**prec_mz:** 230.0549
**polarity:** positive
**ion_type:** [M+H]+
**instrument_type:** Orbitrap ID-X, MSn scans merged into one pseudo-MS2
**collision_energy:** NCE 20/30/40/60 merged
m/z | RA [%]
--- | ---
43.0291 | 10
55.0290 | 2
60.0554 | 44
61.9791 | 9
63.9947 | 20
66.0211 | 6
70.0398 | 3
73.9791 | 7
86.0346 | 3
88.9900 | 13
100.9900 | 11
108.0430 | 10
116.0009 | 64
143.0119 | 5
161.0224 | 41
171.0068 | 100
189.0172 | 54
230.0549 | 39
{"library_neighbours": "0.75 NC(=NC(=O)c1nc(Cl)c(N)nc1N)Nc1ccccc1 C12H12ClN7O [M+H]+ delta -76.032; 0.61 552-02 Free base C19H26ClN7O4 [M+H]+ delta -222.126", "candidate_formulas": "C6H7F4N3O2 (+0.8 ppm), C6H16ClN3S2 (+0.9 ppm), C6H8ClN7O (-1.1 ppm), C8H11ClF3NO (-2.2 ppm); 9 CHNOPSFCl formulas within 5 ppm", "formula": "C6H8ClN7O", "precursor_ion": "C6H9ClN7O+", "fragments": "171.0068 C5H4ClN4O+; 143.0119 C4H4ClN4+; 108.0430 C4H4N4+; 60.0554 CH6N3+; 43.0291 CH3N2+", "class": "Diazines / Pyrazines", "smiles": "NC(N)=NC(=O)c1nc(Cl)c(N)nc1N", "name": "Amiloride"}
